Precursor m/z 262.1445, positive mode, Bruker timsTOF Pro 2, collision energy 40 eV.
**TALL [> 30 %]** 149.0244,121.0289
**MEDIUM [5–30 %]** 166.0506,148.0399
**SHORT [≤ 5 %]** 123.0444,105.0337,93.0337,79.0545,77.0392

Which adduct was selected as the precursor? [M+H]+
What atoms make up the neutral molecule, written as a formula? C15H19NO3
Putative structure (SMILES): CC(C)N(C(=O)c1cccc(C(=O)O)c1)C1CCC1
